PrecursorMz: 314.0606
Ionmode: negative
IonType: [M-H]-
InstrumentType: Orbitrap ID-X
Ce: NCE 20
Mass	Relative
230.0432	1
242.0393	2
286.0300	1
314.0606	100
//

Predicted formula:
C15H13N3O3S
Formula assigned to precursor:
C15H12N3O3S-
In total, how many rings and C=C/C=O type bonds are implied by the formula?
11
What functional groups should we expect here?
ester; pyridine; thiophene; pyrimidine
Candidate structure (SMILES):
CCOC(=O)c1sc2nc(-c3ccncc3)[nH]c(=O)c2c1C
